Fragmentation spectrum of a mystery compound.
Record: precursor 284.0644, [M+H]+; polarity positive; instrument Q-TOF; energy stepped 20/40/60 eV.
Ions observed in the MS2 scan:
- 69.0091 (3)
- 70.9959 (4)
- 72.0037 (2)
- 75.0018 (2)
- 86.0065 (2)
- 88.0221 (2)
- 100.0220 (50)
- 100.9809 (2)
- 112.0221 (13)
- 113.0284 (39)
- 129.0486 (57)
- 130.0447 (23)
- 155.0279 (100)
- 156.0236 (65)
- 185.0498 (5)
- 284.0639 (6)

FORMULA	C10H13N5OS2
SMILES	c1(CNC(=O)Nc2nnc(CC)s2)cnc(C)s1
